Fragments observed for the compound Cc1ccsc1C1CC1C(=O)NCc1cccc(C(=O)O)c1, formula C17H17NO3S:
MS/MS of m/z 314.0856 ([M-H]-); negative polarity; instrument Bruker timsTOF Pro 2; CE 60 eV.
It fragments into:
Dominant (> 30 %) at m/z 137.0415 [C8H9S-] / 145.0516 [C9H7NO-] / 247.0718.
Intermediate (5–30 %) at m/z 105.0535 / 211.0415.
